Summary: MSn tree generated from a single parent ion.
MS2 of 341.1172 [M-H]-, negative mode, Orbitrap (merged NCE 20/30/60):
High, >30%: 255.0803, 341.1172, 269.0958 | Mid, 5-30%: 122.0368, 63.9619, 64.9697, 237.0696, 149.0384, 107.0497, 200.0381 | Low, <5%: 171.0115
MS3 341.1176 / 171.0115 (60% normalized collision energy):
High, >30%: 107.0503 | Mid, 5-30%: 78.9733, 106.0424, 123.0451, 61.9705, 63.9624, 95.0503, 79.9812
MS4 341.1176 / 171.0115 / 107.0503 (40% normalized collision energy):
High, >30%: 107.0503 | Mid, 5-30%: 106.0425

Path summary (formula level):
C15H21N2O5S-, minus C8H14N2O2 gives C7H7O3S-, minus O2S gives C7H7O-
{"formula": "C15H22N2O5S", "smiles": "COc1ccc(C)cc1S(=O)(=O)N1CCN(CCC(=O)O)CC1"}
